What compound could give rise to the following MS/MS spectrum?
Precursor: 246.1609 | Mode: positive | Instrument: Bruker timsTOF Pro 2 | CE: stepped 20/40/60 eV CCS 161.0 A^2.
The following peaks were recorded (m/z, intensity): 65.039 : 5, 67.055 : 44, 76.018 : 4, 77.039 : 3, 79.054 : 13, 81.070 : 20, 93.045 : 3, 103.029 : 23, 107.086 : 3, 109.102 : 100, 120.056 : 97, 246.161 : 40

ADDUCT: [M+H]+
PRECURSOR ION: C14H20N3O+
FORMULA: C14H19N3O
RDBE: 7
SMILES: N#Cc1ccc(NC2CCCCC2CCO)nc1
